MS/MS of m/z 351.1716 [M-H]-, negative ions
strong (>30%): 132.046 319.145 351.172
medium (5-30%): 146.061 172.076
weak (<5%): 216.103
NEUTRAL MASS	352.1787
CANDIDATE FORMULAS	C13H26ClFN6O2 (-0.3 ppm), C21H24N2O3 (+0.5 ppm), C9H24F4N8S (+2.3 ppm), C11H22F6N6 (-6.1 ppm), C19H21FN6 (-6.5 ppm); 47 CHNOPSFCl formulas within 10 ppm
FORMULA	C21H24N2O3
FRAGMENTS	319.145 C20H19N2O2-; 216.103 C13H14NO2-; 172.076 C11H10NO-; 146.061 C9H8NO-; 132.046 C8H6NO-
RDBE	11
SMILES	COCc1ccccc1C(=O)NCC1CC(=O)N(C)C1c1ccccc1
INSTRUMENT	Bruker timsTOF Pro 2
COLLISION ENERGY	20 eV
CCS	188.7
